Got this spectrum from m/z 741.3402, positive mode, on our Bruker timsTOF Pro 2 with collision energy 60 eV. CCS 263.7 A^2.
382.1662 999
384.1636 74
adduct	[2M+Na]+
formula	C20H26ClN3O
rdbe	9
